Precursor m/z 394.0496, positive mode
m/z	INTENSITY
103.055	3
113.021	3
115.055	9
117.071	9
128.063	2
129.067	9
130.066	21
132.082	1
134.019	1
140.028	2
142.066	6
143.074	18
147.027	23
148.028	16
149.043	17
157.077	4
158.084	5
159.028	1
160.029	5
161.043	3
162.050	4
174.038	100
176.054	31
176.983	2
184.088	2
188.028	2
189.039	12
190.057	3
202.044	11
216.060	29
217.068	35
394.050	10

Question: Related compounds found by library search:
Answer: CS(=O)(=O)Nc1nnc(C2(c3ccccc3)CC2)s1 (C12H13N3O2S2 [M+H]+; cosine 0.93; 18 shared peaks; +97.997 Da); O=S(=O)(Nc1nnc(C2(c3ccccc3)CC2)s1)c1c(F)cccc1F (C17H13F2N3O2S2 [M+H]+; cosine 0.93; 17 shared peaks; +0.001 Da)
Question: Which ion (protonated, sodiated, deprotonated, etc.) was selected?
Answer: [M+H]+
Question: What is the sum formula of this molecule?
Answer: C17H13F2N3O2S2
Question: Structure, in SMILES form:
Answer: O=S(=O)(Nc1nnc(C2(c3ccccc3)CC2)s1)c1cc(F)cc(F)c1
Question: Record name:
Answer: 3,5-difluoro-N-[5-(1-phenylcyclopropyl)-1,3,4-thiadiazol-2-yl]benzene-1-sulfonamide
Question: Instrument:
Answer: Bruker timsTOF Pro 2
Question: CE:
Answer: 40 eV
Question: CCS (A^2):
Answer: 188.1
